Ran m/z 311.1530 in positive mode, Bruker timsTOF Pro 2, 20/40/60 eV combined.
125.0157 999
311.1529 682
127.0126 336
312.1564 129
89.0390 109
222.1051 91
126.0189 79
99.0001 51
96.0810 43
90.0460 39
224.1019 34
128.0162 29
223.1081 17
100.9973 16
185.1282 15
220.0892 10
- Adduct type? [M+H]+
- Deduce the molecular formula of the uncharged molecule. C16H23ClN2O2
- Any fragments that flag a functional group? 125.0157 = chlorobenzyl
- Chemical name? N-({1-[(2-chlorophenyl)methyl]piperidin-4-yl}methyl)-2-methoxyacetamide
- 2D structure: COCC(=O)NCC1CCN(Cc2ccccc2Cl)CC1
